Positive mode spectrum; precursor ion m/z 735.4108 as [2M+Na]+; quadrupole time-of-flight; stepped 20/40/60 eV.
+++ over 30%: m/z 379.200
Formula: C21H28N2O3
Fragments: 379.200 C21H28N2NaO3+
